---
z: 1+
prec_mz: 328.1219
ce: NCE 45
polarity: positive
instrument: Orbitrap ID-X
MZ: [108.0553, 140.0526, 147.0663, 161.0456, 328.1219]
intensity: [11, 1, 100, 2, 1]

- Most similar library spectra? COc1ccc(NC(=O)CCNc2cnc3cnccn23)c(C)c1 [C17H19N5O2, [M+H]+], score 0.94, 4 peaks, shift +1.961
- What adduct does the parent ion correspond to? [M+H]+
- Which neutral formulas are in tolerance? C16H17N5OS (-2.3 ppm), C16H23ClNO2P (-2.7 ppm), C9H22N5O4PS (+4.9 ppm); 24 CHNOPSFCl formulas within 5 ppm
- Top-ranked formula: C16H17N5OS
- Identify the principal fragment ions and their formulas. 147.0663 C7H7N4+
- Deduced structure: CSc1ccc(NC(=O)CCNc2cnc3cnccn23)cc1
- Proper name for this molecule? 3-({IMIDAZO[1,2-A]PYRAZIN-3-YL}AMINO)-N-[4-(METHYLSULFANYL)PHENYL]PROPANAMIDE
